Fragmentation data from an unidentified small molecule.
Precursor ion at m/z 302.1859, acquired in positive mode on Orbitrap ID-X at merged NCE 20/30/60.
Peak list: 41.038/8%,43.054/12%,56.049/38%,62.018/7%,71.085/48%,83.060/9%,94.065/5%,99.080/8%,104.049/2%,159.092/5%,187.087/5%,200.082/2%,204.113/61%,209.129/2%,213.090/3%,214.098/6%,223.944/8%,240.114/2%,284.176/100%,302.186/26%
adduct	[M+H]+
formula	C17H23N3O2
smiles	CCCC(C)C(=O)Nc1c(C)n(C)n(-c2ccccc2)c1=O
name	N-(1,5-dimethyl-3-oxo-2-phenyl-2,3-dihydro-1H-pyrazol-4-yl)-2-methylpentanamide
